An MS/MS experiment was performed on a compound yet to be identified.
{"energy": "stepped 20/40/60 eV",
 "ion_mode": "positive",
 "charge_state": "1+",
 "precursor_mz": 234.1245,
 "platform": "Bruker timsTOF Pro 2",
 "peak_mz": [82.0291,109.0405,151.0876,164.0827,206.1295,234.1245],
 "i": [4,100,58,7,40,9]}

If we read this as [M+H-NH3]+, the neutral should be 234.1245 + 16.0193 = 250.1438 Da.
Against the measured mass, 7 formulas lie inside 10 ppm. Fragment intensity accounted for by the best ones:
C9H19FN4O3 -1.4 ppm, 21%
C12H18N4O2 +3.2 ppm, 100%
C10H23N2O3P -3.4 ppm, 52%
C11H23ClN2O2 -4.1 ppm, 0%
C7H19ClN8 +6.6 ppm, 81%
The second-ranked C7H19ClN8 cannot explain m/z 206.1295, whereas C12H18N4O2 assigns it as C11H16N3O+.
best_formula=C12H18N4O2 ppm_error=+3.2 rdbe=6
Major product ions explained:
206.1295 C11H16N3O+, loss of carbon monoxide (CO)
164.0827 C8H10N3O+, loss of C4H6O
151.0876 C8H11N2O+, loss of C4H5NO
109.0405 C5H5N2O+, loss of C7H11NO
82.0291 C4H4NO+, loss of C8H12N2O
Proposed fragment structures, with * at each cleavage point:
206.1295 *C1(NC(=O)c2cnn(C(C)C)c2C)CC1
164.0827 *NC(=O)c1cnn(C(C)C)c1C
151.0876 *C(=O)c1cnn(C(C)C)c1C
109.0405 *C(=O)c1cnn(*)c1C
Best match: Cc1c(C(=O)NC2(C(N)=O)CC2)cnn1C(C)C [C12H18N4O2]
